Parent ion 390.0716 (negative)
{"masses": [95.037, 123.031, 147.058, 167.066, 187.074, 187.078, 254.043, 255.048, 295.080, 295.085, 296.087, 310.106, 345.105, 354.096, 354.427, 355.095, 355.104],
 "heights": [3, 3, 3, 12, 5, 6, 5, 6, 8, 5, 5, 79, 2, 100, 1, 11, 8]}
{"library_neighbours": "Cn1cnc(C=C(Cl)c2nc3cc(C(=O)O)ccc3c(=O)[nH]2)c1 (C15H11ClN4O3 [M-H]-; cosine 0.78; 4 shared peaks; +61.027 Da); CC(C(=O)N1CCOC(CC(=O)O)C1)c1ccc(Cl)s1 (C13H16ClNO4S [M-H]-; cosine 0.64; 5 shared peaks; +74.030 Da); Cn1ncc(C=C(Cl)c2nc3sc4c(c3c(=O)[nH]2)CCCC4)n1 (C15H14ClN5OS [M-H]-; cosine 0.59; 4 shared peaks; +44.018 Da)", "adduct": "[M+Cl]-", "formula": "C17H16F3NO4", "rdbe": "9", "groups": "carboxylic acid; amide; benzene ring; furan; trifluoromethyl", "smiles": "CC(C)(CNC(=O)c1cc(C(=O)O)co1)c1ccc(C(F)(F)F)cc1", "instrument": "Bruker timsTOF Pro 2", "collision_energy": "20/40/60 eV combined", "ccs": "184.5"}
